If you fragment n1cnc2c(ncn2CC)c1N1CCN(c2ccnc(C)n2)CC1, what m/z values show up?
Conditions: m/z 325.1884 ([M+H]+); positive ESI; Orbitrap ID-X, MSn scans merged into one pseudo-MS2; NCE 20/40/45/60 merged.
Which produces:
S, 30-100%: m/z 136.087 190.109 216.124 325.188
M, 5-30%: m/z 42.034 66.034 93.045 119.035 135.066 150.102 162.077 162.102 176.093 188.093
W, 0-5%: m/z 44.050 52.018 67.042 70.065 137.046 147.066
